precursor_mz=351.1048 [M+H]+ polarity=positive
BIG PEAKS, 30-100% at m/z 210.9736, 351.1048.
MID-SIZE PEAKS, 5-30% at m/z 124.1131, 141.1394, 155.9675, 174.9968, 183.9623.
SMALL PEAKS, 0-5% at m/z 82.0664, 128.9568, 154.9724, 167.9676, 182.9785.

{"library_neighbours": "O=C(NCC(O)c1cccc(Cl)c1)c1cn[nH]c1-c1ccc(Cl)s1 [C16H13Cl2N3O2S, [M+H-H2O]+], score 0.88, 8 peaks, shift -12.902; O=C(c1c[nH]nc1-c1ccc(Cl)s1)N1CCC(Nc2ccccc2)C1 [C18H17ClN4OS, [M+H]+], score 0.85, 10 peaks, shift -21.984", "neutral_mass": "350.0968", "candidate_formulas": "C16H19ClN4OS (+2.0 ppm), C9H18F3N4O5P (+2.4 ppm), C11H16F6N4S (-7.0 ppm), C11H21F3N2O3S2 (+8.4 ppm); 110 CHNOPSFCl formulas within 10 ppm", "formula": "C16H19ClN4OS", "fragments": "210.9736 C8H4ClN2OS+, 174.9968 C8H3N2OS+, 141.1394 C8H17N2+, 124.1131 C8H14N+", "smiles": "CC1CC(NC(=O)c2c[nH]nc2-c2ccc(Cl)s2)CN1C1CC1", "instrument": "Bruker timsTOF Pro 2", "collision_energy": "20/40/60 eV combined", "ccs": "183.2"}
